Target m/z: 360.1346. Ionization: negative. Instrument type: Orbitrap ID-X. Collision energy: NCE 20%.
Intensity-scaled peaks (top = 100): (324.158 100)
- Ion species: [M+Cl]-
- Empirical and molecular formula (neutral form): C16H19N7O
- Structure, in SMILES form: COc1cc(N2CCN(c3ncnc4cc(C)[nH]c34)CC2)ncn1
